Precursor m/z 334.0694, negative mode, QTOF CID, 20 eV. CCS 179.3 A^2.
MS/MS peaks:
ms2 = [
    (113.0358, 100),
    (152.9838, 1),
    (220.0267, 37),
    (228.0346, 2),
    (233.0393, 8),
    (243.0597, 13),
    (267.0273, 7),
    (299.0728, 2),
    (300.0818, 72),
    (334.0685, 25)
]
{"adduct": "[M-H]-", "neutral_mass": "335.0762", "candidate_formulas": "C11H20ClF2NO4S (-0.9 ppm), C15H17N3O2S2 (+1.4 ppm), C15H12ClF2N5 (+5.2 ppm); 86 CHNOPSFCl formulas within 10 ppm", "formula": "C15H17N3O2S2", "fragments": "300.0818 C15H14N3O2S-; 267.0273 C11H11N2O2S2-; 243.0597 C13H11N2OS-; 233.0393 C11H9N2O2S-; 220.0267 C11H10NS2-; 113.0358 C4H5N2O2-", "neutral_losses": "H2S (hydrogen sulfide) to 300.0818", "smiles": "CNC(=O)CNC(=O)c1c(-n2cccc2)sc2c1CCSC2", "name": "N-methyl-2-{[2-(1H-pyrrol-1-yl)-4H,5H,7H-thieno[2,3-c]thiopyran-3-yl]formamido}acetamide"}
